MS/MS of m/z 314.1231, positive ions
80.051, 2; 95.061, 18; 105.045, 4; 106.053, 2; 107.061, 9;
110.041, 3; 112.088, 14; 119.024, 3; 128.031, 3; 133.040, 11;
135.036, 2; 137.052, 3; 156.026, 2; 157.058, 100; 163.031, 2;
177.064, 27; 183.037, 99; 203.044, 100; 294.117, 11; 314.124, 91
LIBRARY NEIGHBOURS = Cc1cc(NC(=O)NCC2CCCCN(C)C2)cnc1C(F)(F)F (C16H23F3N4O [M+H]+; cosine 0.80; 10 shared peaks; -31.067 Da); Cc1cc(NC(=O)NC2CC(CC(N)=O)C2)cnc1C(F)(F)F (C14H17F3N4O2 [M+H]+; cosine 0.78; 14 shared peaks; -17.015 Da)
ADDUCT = [M+H]+
FORMULA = C13H14F3N5O
SMILES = Cc1cc(NC(=O)NCCc2cn[nH]c2)cnc1C(F)(F)F
INSTRUMENT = Bruker timsTOF Pro 2
COLLISION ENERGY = stepped 20/40/60 eV
CCS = 167.1
